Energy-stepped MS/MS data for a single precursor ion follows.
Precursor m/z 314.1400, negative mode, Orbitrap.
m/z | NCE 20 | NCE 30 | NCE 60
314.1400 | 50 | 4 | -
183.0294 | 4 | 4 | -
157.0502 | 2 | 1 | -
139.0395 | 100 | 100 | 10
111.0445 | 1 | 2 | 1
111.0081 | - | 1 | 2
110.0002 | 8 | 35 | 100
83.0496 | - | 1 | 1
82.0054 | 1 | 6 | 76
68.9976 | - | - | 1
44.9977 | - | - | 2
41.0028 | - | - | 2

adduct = [M-H]-
fragments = 139.0395 C7H7O3-, 82.0054 C4H2O2-
formula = C18H21NO4
name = N-(4-butylphenyl)-5-ethoxy-4-oxo-4H-pyran-2-carboxamide
smiles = CCCCc1ccc(NC(=O)c2cc(=O)c(OCC)co2)cc1
